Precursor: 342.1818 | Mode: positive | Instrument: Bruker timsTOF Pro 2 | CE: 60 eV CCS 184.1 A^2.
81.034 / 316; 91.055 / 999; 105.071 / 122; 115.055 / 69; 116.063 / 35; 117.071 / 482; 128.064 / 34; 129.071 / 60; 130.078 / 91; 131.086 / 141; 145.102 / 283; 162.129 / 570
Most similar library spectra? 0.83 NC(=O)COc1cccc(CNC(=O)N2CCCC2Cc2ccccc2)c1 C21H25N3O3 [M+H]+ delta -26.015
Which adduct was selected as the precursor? [M+H]+
Neutral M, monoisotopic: 341.1739
Which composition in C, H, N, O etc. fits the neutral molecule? C19H23N3O3
Unsaturation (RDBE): 10
What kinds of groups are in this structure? amide; urea; benzene ring; pyrrolidine; furan
Best-matching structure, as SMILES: N(CC(=O)NCc1ccco1)C(=O)N1CCC(Cc2ccccc2)C1
What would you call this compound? 2-[(3-benzylpyrrolidine-1-carbonyl)amino]-N-[(furan-2-yl)methyl]acetamide
